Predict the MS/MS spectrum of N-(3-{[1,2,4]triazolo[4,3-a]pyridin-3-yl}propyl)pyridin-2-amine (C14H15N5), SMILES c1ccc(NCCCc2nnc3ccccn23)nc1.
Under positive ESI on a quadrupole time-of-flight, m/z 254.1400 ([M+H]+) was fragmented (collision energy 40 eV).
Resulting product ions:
78.0346  2 "C5H4N+"; 93.0456  19 "C5H5N2+"; 107.0613  2 "C6H7N2+"; 132.0566  18 "C7H6N3+"; 160.0875  100 "C9H10N3+"; 170.0722  2
Collision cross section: 153.9
